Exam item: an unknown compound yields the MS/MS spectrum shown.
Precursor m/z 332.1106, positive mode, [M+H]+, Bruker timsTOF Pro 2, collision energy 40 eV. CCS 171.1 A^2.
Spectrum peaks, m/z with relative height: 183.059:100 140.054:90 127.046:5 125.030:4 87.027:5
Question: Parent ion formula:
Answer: C13H22N3O3S2+
Question: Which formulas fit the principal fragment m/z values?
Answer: 183.059 C8H11N2OS+, 140.054 C7H10NS+, 127.046 C6H9NS+, 125.030 C6H7NS+, 87.027 C4H7S+
Question: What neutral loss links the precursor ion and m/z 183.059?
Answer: C5H11NO2S
Question: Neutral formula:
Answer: C13H21N3O3S2
Question: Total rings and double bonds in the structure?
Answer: 5
Question: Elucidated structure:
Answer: CCc1cnc(CCNC(=O)N2CCS(=O)(=O)CC2C)s1
